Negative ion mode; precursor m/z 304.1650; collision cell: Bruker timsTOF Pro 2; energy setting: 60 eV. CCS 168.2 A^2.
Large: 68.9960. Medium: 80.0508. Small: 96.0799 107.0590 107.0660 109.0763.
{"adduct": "[M-H]-", "formula": "C14H22F3N3O", "fragments": "80.0508 C5H6N-, 68.9960 CF3-", "rdbe": "4", "smiles": "C(F)(F)(F)C(CC(C)(C)C)NC(=O)N1CCC(C#N)CC1"}
